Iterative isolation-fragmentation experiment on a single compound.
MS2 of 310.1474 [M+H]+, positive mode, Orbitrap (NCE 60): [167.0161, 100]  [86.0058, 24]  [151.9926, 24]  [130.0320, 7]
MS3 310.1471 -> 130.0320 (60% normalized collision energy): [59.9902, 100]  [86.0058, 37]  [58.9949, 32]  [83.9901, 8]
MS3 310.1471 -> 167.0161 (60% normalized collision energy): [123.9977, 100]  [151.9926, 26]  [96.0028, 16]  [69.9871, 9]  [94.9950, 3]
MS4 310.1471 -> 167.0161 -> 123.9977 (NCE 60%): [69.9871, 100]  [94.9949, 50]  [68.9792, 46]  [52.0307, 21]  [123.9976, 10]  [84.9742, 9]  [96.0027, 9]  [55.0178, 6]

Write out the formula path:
C16H24NO3S+ -(C11H16O2)-> C5H8NOS+
C16H24NO3S+ -(C8H17NO)-> C8H7O2S+ -(C2H3O)-> C6H4OS+
- Based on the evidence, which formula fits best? C16H23NO3S
- Which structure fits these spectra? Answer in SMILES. CCCCOc1ccc(C(=S)N2CCOCC2)cc1OC
